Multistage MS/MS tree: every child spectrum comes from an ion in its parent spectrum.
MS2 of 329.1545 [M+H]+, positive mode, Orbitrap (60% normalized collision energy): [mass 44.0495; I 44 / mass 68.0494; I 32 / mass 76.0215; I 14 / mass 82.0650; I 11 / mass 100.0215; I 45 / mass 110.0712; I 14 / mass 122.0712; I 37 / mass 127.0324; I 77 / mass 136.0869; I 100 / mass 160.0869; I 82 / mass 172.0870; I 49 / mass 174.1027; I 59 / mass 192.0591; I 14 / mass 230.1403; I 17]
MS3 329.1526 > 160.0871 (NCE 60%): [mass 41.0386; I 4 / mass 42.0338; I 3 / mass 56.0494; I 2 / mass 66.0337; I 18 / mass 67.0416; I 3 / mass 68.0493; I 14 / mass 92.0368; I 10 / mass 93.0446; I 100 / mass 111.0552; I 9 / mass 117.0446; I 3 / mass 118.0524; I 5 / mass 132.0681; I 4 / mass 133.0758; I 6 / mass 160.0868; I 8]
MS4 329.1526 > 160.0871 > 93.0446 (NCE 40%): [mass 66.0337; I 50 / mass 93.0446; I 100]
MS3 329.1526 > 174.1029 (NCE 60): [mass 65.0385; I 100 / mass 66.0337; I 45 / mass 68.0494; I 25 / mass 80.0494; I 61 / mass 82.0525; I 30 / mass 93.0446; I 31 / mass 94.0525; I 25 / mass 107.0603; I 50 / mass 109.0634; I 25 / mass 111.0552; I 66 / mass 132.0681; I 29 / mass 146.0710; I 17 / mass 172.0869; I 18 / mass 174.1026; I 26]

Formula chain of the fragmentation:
C16H21N6S+ -(C7H11N3S)-> C9H10N3+ -(C4H5N)-> C5H5N2+
C16H21N6S+ -(C6H9N3S)-> C10H12N3+
{"formula": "C16H20N6S", "smiles": "Cc1ccnc(N2CC3CN(c4nc(C5CC5)ns4)CC3C2)n1"}
